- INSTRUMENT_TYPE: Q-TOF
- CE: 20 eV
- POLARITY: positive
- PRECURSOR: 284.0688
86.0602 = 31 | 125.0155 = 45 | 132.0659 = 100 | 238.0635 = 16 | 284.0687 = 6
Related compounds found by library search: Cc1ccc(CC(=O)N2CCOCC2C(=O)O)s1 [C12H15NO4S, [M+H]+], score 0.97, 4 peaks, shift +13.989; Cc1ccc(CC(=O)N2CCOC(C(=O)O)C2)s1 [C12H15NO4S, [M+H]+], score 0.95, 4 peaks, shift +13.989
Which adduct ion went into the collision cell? [M+H]+
Which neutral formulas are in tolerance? C13H14ClNO4 (+1.4 ppm), C10H15ClFNO5 (-2.7 ppm), C15H5N7 (+3.1 ppm), C14H9N3O4 (+7.8 ppm), C8H14FN3O5S (-8.1 ppm); 37 CHNOPSFCl formulas within 10 ppm
Best-fit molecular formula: C13H14ClNO4
Peak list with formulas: 238.0635 C12H13ClNO2+, 132.0659 C5H10NO3+, 125.0155 C7H6Cl+, 86.0602 C4H8NO+
Determine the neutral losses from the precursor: CH2O2 (formic acid (or H2O + CO)) to 238.0635
Output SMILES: O=C(O)C1COCCN1C(=O)Cc1cccc(Cl)c1
